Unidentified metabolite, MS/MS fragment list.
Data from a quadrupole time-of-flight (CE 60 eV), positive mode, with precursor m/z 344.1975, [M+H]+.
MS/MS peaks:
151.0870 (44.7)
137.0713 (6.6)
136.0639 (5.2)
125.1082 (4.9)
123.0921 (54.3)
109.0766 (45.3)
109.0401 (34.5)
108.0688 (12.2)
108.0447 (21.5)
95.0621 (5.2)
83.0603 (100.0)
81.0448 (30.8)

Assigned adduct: [M+H]+. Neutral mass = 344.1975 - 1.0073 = 343.1902 Da.
Elemental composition C19H25N3O3 (+1.8 ppm, RDBE 9), picked from 40 formulas within 10 ppm.
Observed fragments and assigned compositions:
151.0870 C8H11N2O+, loss of C11H15NO2
123.0921 C7H11N2+, loss of C12H15NO3
109.0766 C6H9N2+, loss of C13H17NO3
109.0401 C5H5N2O+, loss of C14H21NO2
83.0603 C4H7N2+, loss of C15H19NO3
Fragment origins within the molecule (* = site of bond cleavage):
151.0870 *C(=O)c1cc(C(C)C)nn1C
123.0921 *c1cc(C(C)C)nn1C
109.0401 *C(=O)c1cc(*)nn1C
83.0603 *c1cc(*)n(C)n1
ID: CC(C)c1cc(C(=O)Nc2ccc(OCC3CCOC3)cc2)n(C)n1  FORMULA: C19H25N3O3
